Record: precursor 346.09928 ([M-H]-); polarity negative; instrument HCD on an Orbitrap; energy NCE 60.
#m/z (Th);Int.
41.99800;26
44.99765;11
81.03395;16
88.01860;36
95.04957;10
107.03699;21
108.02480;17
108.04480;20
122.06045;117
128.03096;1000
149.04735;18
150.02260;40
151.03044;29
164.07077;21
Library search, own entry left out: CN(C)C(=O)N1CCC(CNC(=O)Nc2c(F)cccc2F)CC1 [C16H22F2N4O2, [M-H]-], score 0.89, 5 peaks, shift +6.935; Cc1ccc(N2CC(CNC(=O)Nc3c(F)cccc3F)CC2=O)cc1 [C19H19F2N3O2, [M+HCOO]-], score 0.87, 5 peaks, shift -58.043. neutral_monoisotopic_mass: 347.1081. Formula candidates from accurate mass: C9H23Cl2N7OS (+1.1 ppm), C8H23ClN7O2PS (+1.6 ppm), C10H20F2N3O6P (+2.2 ppm), C17H15F2N3O3 (-4.6 ppm); 43 CHNOPSFCl formulas within 5 ppm. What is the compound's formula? C17H15F2N3O3. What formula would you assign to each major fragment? 128.03096 C6H4F2N-, 122.06045 C7H8NO-, 88.01860 C6H2N-. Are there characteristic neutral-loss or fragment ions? 41.99800 = cyanate. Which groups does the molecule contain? urea, benzene ring, furan, aryl fluoride. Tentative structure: c1(NC(=O)NCc2ccc(-c3c(C)noc3C)o2)c(F)cccc1F.
